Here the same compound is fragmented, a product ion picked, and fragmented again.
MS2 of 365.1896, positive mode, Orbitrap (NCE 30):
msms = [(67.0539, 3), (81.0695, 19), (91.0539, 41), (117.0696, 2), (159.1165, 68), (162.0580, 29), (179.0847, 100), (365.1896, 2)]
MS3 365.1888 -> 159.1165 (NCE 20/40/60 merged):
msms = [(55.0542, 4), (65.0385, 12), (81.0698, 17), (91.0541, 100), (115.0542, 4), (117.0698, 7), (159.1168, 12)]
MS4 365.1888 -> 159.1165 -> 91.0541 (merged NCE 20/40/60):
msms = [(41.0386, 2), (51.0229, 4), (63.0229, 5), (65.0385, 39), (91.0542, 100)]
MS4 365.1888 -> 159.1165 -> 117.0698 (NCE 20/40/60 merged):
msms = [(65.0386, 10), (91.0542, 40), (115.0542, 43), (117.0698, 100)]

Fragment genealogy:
C19H29N2O3S+ -(C7H14N2O3S)-> C12H15+ -(C5H8)-> C7H7+
C19H29N2O3S+ -(C7H14N2O3S)-> C12H15+ -(C3H6)-> C9H9+
{"adduct": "[M+H]+", "formula": "C19H28N2O3S", "smiles": "CS(=O)(=O)N1CCCC1CNC(=O)C1CCC(c2ccccc2)CC1", "name": "N-{[(2R)-1-methanesulfonylpyrrolidin-2-yl]methyl}-4-phenylcyclohexane-1-carboxamide"}
